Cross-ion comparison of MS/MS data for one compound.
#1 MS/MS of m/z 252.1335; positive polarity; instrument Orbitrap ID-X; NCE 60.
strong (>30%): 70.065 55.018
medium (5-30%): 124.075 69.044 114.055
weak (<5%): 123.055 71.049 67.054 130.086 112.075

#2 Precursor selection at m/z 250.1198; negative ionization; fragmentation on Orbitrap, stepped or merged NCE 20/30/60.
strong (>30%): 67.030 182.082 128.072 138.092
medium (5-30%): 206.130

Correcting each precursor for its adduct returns 251.1262 from 252.1335 as [M+H]+, 251.1271 from 250.1198 as [M-H]-.
Provide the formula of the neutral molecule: C12H17N3O3. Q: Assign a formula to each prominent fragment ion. from the [M+H]+ precursor, 124.075 C7H10NO+, 114.055 C5H8NO2+, 70.065 C4H8N+, 69.044 C3H5N2+, 55.018 C3H3O+. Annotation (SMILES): O=C(O)CC1CCCN1C(=O)CCn1cccn1.
